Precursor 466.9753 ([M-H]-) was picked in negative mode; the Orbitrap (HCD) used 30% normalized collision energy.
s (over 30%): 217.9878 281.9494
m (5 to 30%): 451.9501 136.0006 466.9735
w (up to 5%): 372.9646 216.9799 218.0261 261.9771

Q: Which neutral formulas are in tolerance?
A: C16H12ClF3N2O5S2 (-0.5 ppm), C20H7ClF2N6S2 (-0.9 ppm), C22H10ClF5S2 (-1.5 ppm); 219 CHNOPSFCl formulas within 5 ppm
Q: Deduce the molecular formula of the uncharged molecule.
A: C16H12ClF3N2O5S2
Q: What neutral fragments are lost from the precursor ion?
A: CH3 (a methyl radical) to 451.9501
Q: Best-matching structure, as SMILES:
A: COc1cc(Cl)c(NS(=O)(=O)c2cc(-c3cc(C(F)(F)F)on3)cs2)c(OC)c1
